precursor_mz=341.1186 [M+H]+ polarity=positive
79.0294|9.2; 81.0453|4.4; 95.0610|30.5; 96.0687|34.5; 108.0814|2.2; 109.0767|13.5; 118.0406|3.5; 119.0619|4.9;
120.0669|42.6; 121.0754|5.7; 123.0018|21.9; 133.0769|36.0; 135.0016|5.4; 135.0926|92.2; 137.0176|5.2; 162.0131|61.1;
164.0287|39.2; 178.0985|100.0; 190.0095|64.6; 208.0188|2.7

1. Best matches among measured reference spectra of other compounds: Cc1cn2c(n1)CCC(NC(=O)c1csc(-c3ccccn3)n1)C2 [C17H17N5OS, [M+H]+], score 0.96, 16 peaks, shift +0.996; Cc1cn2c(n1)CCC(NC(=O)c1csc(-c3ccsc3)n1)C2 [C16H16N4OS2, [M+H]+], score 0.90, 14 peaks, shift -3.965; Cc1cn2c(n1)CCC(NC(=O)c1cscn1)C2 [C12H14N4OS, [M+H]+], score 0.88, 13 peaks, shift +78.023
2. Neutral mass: 340.1106
3. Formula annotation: C16H16N6OS
4. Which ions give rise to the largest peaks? 190.0095 C8H4N3OS+; 178.0985 C9H12N3O+; 135.0926 C8H11N2+
5. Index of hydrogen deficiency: 12
6. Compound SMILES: Cc1cn2c(n1)CCC(NC(=O)c1csc(-c3ncccn3)n1)C2
7. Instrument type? Bruker timsTOF Pro 2
8. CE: 60 eV
9. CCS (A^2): 184.1
